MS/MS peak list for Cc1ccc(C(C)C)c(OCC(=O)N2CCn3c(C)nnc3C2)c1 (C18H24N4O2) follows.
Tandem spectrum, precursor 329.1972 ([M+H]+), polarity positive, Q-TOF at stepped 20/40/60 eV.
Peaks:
strong (>30%): 329.1976 [C18H25N4O2+] 137.0830 [C6H9N4+]
medium (5-30%): 110.0721 [C5H8N3+] 180.1014
weak (<5%): 287.1507 [C15H19N4O2+] 97.0645 139.0982 [C6H11N4+] 96.0568 [C4H6N3+] 84.0567 [C3H6N3+]
